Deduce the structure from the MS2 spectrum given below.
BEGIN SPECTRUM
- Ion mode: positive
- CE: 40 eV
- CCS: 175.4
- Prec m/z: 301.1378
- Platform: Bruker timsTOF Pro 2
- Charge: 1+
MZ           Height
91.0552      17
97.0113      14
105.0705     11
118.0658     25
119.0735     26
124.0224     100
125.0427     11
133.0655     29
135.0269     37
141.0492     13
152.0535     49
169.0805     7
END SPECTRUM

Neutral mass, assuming [M+H]+: 301.1378 - 1.0073 = 300.1305 Da.
Tolerance 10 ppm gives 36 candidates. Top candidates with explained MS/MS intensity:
C14H21FN2O2S -0.8 ppm, 100%
C17H20N2OS +3.0 ppm, 100%
C7H18F2N8OS +4.3 ppm, 65%
C10H17FN8S +8.1 ppm, 91%
C14H24N2OS2 -8.3 ppm, 100%
Equally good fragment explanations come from C17H20N2OS and C14H24N2OS2. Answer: C17H20N2OS, with +3.0 ppm error and RDBE 9.
Fragments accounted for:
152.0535 C8H10NS+, loss of C9H11NO
141.0492 C6H9N2S+, loss of C11H12O
135.0269 C8H7S+, loss of C9H14N2O
133.0655 C9H9O+, loss of C8H12N2S
124.0224 C6H6NS+, loss of C11H15NO
119.0735 C8H9N+, loss of C9H12NOS
118.0658 C8H8N+, loss of C9H13NOS
105.0705 C8H9+, loss of C9H12N2OS
91.0552 C7H7+, loss of C10H14N2OS; benzyl/tropylium
Likely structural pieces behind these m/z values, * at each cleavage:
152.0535 *Cc1cnc(C2CCC2)s1
133.0655 *C1c2ccccc2CC1O
91.0552 *Cc1ccccc1*
Assigned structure OC1Cc2ccccc2C1NCc1cnc(C2CCC2)s1; molecular formula C17H20N2OS.
